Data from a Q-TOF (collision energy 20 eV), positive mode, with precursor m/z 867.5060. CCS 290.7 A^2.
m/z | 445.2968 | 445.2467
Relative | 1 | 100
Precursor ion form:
[2M+Na]+
So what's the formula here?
C26H34N2O3
Annotated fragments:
445.2467 C26H34N2NaO3+
